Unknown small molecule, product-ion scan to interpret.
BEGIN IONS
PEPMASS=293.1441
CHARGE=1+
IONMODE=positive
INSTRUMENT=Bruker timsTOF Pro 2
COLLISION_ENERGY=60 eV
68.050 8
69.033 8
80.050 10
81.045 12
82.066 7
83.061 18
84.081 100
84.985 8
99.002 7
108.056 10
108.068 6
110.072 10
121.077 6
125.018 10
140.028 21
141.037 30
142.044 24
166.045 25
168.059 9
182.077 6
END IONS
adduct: [M+H]+
precursor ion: C14H21N4OS+
formula: C14H20N4OS
rdbe: 7
smiles: CC(Sc1nnc(C2CC2)n1C1CC1)C(=O)NC1CC1
